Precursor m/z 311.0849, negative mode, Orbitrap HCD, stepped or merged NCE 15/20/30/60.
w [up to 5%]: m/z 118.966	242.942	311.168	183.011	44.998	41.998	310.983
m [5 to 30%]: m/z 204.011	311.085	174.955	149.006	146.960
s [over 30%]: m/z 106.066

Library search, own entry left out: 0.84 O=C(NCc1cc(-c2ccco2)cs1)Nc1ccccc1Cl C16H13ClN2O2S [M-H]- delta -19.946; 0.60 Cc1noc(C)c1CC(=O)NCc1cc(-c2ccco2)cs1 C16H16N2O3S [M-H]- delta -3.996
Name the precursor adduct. [M-H]-
Candidate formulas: C11H18ClF5O2 (+2.0 ppm), C18H17O3P (+2.1 ppm), C10H18F5O3P (+2.6 ppm), C17H16N2O2S (-3.4 ppm); 29 CHNOPSFCl formulas within 5 ppm
Molecular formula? C17H16N2O2S
Structure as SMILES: Cc1ccccc1NC(=O)NCc1cc(-c2ccoc2)cs1
